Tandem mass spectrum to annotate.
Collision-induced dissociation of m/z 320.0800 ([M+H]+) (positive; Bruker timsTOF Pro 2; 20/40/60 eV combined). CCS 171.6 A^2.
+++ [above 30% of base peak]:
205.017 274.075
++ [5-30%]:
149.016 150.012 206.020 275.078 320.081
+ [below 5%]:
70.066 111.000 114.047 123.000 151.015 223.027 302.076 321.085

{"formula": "C15H14ClN3O3", "groups": "carboxylic acid, amide, benzene ring, pyrrolidine, pyrazole, aryl chloride", "smiles": "O=C(O)C1CCCN1C(=O)c1cc(-c2ccccc2Cl)[nH]n1"}
